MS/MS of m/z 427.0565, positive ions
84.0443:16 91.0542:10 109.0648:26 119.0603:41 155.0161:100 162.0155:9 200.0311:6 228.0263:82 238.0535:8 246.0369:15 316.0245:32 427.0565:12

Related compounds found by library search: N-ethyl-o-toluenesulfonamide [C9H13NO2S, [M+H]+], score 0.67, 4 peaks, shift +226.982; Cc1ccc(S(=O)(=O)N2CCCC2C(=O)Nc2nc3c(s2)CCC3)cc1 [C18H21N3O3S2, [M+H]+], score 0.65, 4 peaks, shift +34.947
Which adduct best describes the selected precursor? [M+H]+
Which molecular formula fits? C16H18N4O4S3
What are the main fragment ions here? 228.0263 C8H10N3OS2+; 162.0155 C4H8N3S2+; 155.0161 C7H7O2S+; 91.0542 C7H7+; 84.0443 C4H6NO+
SMILES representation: C1CC(C(=O)Nc2nnc(SCC)s2)N(S(=O)(=O)c2ccc(C)cc2)C1=O
What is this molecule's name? N-[5-(ETHYLSULFANYL)-1,3,4-THIADIAZOL-2-YL]-1-(4-METHYLBENZENESULFONYL)-5-OXOPYRROLIDINE-2-CARBOXAMIDE
Which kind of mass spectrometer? Orbitrap ID-X
CE: NCE 30%
